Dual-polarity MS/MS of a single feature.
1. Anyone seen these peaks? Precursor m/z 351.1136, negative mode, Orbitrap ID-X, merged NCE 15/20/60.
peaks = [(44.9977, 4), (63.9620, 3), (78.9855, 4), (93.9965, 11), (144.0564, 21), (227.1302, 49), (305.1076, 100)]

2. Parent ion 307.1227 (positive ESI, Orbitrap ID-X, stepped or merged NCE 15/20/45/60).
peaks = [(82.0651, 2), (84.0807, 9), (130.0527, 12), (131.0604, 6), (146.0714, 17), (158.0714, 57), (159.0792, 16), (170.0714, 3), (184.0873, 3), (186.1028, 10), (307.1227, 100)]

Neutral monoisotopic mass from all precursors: 306.1154 from 351.1136 as [M+HCOO]-; 306.1154 from 307.1227 as [M+H]+.
1. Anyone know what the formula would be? C14H18N4O2S
2. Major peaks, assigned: from the [M+HCOO]- precursor, 305.1076 C14H17N4O2S-; 227.1302 C13H15N4-; 144.0564 C8H6N3-; 93.9965 CH4NO2S-; 78.9855 CH3O2S-
3. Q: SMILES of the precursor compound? CS(=O)(=O)N1CCC(CNc2ncnc3ccccc23)C1
